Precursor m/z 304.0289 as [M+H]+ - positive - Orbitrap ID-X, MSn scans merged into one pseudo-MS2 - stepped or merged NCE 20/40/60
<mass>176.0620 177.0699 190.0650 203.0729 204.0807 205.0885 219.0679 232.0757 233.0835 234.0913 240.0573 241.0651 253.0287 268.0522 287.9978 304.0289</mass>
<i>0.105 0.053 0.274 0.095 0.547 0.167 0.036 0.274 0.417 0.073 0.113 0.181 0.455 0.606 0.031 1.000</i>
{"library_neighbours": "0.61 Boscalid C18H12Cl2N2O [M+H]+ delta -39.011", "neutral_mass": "303.0218", "formula": "C16H11Cl2NO", "fragments": "268.0522 C16H11ClNO+, 253.0287 C15H8ClNO+, 204.0807 C15H10N+", "neutral_losses": "ClH (hydrogen chloride) to 268.0522", "smiles": "c1cc(-c2c(Cl)c3ccccc3n(C)c2=O)ccc1Cl"}
